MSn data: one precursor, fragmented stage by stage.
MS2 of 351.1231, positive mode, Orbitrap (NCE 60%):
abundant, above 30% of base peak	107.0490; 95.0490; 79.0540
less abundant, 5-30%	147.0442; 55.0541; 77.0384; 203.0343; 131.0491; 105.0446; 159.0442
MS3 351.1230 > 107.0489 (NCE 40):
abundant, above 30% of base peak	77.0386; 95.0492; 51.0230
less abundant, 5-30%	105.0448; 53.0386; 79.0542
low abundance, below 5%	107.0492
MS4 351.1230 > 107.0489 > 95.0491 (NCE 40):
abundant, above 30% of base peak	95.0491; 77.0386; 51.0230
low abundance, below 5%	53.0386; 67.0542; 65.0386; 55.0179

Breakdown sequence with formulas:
C21H19O5+ -(C14H12O4)-> C7H7O+ -(C)-> C6H7O+
1. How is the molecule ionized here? [M+H]+
2. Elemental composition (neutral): C21H18O5
3. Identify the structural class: Furanocoumarins
4. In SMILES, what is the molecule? C(CCOc1ccccc1)COc1c2ccoc2cc2oc(=O)ccc12
5. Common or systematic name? 5-(4-Phenoxybutoxy)psoralen
